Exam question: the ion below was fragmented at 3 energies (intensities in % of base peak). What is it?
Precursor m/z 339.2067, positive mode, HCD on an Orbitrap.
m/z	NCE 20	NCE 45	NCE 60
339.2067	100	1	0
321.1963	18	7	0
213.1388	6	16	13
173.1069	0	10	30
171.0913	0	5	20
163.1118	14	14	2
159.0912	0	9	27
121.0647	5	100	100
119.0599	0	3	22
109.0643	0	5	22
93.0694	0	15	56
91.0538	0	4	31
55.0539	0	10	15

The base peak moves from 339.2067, C21H27N2O2+, at the lowest energy to 121.0647, C8H9O+, at the highest.
- which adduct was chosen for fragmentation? [M+H]+
- Annotated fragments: 321.1963 C21H25N2O+, 213.1388 C14H17N2+, 173.1069 C11H13N2+, 171.0913 C11H11N2+, 163.1118 C11H15O+, 159.0912 C10H11N2+, 121.0647 C8H9O+, 119.0599 C7H7N2+
- Proposed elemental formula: C21H26N2O2
- Best-matching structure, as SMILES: CCC(O)c1nc2ccccc2n1CCCCOc1ccc(C)cc1
